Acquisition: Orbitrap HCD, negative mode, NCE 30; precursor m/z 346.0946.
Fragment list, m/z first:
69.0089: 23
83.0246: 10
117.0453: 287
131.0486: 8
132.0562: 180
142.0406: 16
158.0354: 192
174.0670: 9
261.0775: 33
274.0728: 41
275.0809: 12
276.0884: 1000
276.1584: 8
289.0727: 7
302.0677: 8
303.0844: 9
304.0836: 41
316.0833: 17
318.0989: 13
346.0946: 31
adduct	[M-H]-
neutral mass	347.1018
candidate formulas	C18H13N5O3 (+0.1 ppm), C16H15F2N5S (+0.7 ppm), C11H23Cl2N3O5 (+1.2 ppm), C18H21NO2S2 (+1.5 ppm), C8H19F2N7O2S2 (+2.6 ppm); 37 CHNOPSFCl formulas within 5 ppm
formula	C18H13N5O3
fragments	158.0354 C8H4N3O-, 132.0562 C7H6N3-, 117.0453 C7H5N2-
smiles	Cc1nc(-c2cccc(NC(=O)c3ccc(-c4ncon4)cc3)c2)no1
